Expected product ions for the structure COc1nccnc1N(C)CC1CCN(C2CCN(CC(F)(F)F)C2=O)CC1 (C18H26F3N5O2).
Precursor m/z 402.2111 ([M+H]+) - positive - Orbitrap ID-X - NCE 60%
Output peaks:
high (over 30%): 263.137 [C12H18F3N2O+]. mid (5 to 30%): 56.050 [C3H6N+]; 69.070 [C5H9+]; 82.065 [C5H8N+]; 97.089 [C6H11N+]; 124.112 [C8H14N+]; 167.079 [C6H10F3N2+]; 195.074 [C7H10F3N2O+]. low (up to 5%): 96.081 [C6H10N+]; 126.053 [C4H7F3N+]; 209.090 [C8H12F3N2O+].
